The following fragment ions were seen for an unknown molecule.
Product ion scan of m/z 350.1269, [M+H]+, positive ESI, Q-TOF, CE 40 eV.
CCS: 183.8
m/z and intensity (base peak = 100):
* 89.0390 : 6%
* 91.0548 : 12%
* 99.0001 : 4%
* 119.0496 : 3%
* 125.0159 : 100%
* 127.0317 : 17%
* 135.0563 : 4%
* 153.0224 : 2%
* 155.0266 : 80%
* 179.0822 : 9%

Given [M+H]+, one obtains M = 350.1269 - 1.0073 = 349.1196 Da.
Elemental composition C17H20ClN3O3 (+0.9 ppm, RDBE 9), picked from 80 formulas within 10 ppm.
Fragment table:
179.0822 C9H11N2O2+, loss of C8H10ClNO
155.0266 C8H8ClO+, loss of C9H13N3O2
127.0317 C7H8Cl+, loss of C10H13N3O3
125.0159 C7H6Cl+, loss of C10H15N3O3; chlorobenzyl
99.0001 C5H4Cl+, loss of C12H17N3O3
91.0548 C7H7+, loss of C10H14ClN3O3; benzyl/tropylium
89.0390 C7H5+, loss of C10H16ClN3O3
Q: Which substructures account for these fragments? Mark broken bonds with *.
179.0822 *C(=O)c1n[nH]c2c1CC(C)OC2C
155.0266 *Cc1cccc(Cl)c1OC
127.0317 *Cc1cccc(Cl)c1*
125.0159 *Cc1cccc(Cl)c1*
Hit: rac-(5R,7S)-N-[(3-chloro-2-methoxyphenyl)methyl]-5,7-dimethyl-1H,4H,5H,7H-pyrano[3,4-c]pyrazole-3-carboxamide, C17H20ClN3O3, C(NC(=O)c1n[nH]c2c1CC(C)OC2C)c1cccc(Cl)c1OC
Stereo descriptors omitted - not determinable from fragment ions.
